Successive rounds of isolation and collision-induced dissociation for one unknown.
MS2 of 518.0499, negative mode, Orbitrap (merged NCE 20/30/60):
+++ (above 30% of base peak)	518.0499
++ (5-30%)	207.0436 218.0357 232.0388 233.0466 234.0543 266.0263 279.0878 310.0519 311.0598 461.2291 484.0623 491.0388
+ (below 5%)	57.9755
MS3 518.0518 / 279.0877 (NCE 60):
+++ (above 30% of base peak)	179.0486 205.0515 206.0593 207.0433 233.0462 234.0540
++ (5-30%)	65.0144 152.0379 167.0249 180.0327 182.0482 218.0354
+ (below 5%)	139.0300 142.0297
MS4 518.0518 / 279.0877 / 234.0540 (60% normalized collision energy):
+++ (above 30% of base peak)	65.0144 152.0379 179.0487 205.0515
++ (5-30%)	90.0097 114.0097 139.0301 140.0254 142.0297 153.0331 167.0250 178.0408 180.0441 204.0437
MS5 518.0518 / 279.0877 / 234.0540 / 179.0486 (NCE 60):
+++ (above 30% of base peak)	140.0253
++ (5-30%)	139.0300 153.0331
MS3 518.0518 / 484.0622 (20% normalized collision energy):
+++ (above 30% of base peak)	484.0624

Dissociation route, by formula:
C25H17ClN5O2S2-, minus C10H6ClNS2 gives C15H11N4O2-, minus C2H5O gives C13H6N4O-, minus C2HNO gives C11H5N3-
C25H17ClN5O2S2-, minus H2S gives C25H15ClN5O2S-
Adduct: [M-H]-
Formula: C25H18ClN5O2S2
Smiles: N#Cc1c(N)nc(SCc2csc(-c3ccc(Cl)cc3)n2)c(C#N)c1-c1ccc(OCCO)cc1
Name: Capadenoson
